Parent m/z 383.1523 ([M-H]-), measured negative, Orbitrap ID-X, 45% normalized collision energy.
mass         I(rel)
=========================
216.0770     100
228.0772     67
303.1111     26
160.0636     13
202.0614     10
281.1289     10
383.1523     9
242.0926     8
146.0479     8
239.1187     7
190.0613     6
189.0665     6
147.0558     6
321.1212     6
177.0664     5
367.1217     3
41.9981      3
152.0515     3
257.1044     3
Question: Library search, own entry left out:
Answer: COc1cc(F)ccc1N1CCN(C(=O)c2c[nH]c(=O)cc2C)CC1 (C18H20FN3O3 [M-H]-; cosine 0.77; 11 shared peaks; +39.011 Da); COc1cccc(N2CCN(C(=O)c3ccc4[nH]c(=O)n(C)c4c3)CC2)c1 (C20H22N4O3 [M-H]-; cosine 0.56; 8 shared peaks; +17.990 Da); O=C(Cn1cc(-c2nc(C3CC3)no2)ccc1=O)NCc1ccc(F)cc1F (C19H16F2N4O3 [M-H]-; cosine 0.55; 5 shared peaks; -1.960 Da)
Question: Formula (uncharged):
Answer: C20H21FN4O3
Question: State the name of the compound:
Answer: 6-[4-(4-fluoro-2-methoxyphenyl)piperazine-1-carbonyl]-1-methyl-2,3-dihydro-1H-1,3-benzodiazol-2-one
Question: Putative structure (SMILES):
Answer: COc1cc(F)ccc1N1CCN(C(=O)c2ccc3[nH]c(=O)n(C)c3c2)CC1
